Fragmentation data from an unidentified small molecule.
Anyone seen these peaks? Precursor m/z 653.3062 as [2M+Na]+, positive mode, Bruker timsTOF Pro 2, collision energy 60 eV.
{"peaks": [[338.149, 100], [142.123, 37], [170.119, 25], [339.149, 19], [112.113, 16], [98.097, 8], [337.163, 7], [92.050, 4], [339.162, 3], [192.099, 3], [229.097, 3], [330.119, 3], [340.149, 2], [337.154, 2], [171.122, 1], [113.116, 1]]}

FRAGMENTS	170.119 C9H16NO2+; 142.123 C8H16NO+; 112.113 C7H14N+
FORMULA	C17H21N3O3
SMILES	COCC(=O)N1CCCCCC1c1noc(-c2ccccc2)n1
NAME	2-methoxy-1-[2-(5-phenyl-1,2,4-oxadiazol-3-yl)azepan-1-yl]ethan-1-one
